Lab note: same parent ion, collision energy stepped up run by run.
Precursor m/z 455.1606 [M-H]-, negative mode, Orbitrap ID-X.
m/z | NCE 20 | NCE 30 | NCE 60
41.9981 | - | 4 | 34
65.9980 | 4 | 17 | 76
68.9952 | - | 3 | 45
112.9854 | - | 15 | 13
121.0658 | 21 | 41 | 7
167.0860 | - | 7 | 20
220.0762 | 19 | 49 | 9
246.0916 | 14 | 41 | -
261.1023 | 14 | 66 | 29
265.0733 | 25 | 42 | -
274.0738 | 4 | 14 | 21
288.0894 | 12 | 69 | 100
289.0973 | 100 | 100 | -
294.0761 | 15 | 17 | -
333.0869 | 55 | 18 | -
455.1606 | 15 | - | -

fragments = 333.0869 C19H13N2O4-; 289.0973 C18H13N2O2-; 261.1023 C17H13N2O-; 246.0916 C17H12NO-; 167.0860 C13H11-; 121.0658 C8H9O-; 65.9980 C3NO-; 41.9981 CNO-
formula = C27H24N2O5
smiles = Cc1noc(-c2ccc(-c3ccc(CC(=O)O)cc3)cc2)c1NC(=O)OC(C)c1ccccc1
